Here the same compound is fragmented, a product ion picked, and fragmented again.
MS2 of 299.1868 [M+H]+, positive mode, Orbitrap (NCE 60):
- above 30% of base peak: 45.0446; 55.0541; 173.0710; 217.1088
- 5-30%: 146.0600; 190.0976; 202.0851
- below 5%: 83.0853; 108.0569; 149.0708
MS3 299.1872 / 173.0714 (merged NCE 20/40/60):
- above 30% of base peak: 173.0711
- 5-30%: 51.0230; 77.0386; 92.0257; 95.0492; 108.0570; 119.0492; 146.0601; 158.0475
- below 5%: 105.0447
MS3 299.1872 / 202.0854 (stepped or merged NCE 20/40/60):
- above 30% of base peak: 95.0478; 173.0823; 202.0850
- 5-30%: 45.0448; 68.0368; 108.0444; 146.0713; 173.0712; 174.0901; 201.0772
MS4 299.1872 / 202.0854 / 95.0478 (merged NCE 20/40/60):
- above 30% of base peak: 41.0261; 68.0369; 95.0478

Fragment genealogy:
C17H23N4O+, minus C7H13 gives C10H10N4O+, minus C6H5NO gives C4H5N3+
Question: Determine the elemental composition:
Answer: C17H22N4O
Question: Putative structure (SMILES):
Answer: c1cc(OC)ccc1Nc1cc(NC2CCCCC2)ncn1
Question: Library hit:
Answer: VUT-MK142
